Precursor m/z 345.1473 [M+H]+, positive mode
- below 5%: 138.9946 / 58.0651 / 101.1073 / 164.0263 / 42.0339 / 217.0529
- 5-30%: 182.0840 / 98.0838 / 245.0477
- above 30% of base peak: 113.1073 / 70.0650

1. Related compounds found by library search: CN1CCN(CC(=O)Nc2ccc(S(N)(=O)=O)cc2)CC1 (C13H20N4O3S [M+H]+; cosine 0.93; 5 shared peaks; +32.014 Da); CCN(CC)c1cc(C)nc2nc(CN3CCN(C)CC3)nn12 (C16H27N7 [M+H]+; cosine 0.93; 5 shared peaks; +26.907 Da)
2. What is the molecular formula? C18H21ClN4O
3. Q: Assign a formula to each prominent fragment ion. 182.0840 C12H10N2+, 113.1073 C6H13N2+, 70.0650 C4H8N+
4. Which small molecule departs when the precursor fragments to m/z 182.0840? C6H12ClN2O
5. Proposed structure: CN1CCN(CC(C#N)Cc2cc(-c3ccccc3Cl)on2)CC1
6. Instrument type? Orbitrap ID-X
7. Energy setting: NCE 45
